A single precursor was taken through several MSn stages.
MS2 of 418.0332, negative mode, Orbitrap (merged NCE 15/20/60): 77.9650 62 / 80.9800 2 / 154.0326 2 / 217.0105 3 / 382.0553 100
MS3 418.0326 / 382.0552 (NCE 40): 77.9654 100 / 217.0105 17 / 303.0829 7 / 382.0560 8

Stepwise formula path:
C12H21ClN3O5S3-, minus ClH gives C12H20N3O5S3-
Adduct: [M+Cl]-
Formula: C12H21N3O5S3
Smiles: CCNC1CN(CCCOC)S(=O)(=O)c2sc(S(N)(=O)=O)cc21
Name: Brinzolamide
